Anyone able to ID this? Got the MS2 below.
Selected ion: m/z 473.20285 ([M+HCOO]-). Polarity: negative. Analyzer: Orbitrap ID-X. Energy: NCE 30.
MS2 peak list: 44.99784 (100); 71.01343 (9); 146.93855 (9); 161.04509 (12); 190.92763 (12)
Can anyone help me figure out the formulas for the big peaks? 161.04509 C6H9O5-, 71.01343 C3H3O2-, 44.99784 CHO2-. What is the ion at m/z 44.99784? CHO2-. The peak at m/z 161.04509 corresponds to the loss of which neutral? C16H24O6. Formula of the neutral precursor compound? C21H32O9. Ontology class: Terpene glycosides. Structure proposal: C=CC1(C)CC(O)C2C(C)C(=O)OC2C1C(C)=COC1OC(CO)C(O)C(O)C1O.
